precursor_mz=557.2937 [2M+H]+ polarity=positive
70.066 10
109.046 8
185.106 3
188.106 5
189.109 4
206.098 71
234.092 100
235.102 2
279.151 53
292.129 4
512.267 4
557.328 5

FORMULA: C15H19FN2O2
FRAGMENTS: 234.092 C13H13FNO2+; 206.098 C12H13FNO+; 188.106 C12H14NO+; 70.066 C4H8N+
DIAGNOSTIC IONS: 70.066 = pyrrolinium (proline/pyrrolidine immonium)
NAME: 1-[2-(2-fluorophenyl)acetyl]-N,N-dimethylpyrrolidine-2-carboxamide
SMILES: CN(C)C(=O)C1CCCN1C(=O)Cc1ccccc1F
INSTRUMENT: Bruker timsTOF Pro 2
COLLISION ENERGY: stepped 20/40/60 eV
CCS: 224.6
